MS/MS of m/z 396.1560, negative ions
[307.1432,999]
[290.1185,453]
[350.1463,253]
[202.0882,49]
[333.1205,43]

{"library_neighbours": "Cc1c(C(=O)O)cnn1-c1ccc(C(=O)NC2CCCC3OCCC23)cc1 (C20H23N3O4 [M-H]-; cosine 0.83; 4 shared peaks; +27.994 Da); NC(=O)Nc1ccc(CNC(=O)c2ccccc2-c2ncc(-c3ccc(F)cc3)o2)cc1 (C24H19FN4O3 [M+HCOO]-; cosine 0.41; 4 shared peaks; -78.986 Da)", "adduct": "[M+HCOO]-", "neutral_mass": "351.1583", "formula": "C20H21N3O3", "smiles": "c12ccccc1oc(C(C)NC(=O)CC(NC(N)=O)c1ccccc1)c2", "name": "N-[1-(1-benzofuran-2-yl)ethyl]-3-(carbamoylamino)-3-phenylpropanamide", "instrument": "Bruker timsTOF Pro 2", "collision_energy": "20 eV", "ccs": "272.1"}
